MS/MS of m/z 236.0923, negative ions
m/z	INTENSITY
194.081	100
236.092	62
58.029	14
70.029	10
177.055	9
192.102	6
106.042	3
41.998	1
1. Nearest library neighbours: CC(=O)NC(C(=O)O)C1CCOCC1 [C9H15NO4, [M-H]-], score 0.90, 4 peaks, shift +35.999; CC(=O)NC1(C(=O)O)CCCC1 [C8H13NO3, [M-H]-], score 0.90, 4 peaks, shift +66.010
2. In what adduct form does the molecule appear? [M-H]-
3. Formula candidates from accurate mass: C6H16N5O3P (+2.1 ppm), C12H15NO4 (-2.2 ppm), C13H16FNS (+3.5 ppm); 5 CHNOPSFCl formulas within 5 ppm
4. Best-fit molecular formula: C12H15NO4
5. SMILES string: COc1ccc(CC(NC(C)=O)C(=O)O)cc1
6. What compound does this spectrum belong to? 2-acetamido-3-(4-methoxyphenyl)propanoic Acid
7. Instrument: Orbitrap ID-X
8. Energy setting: NCE 20
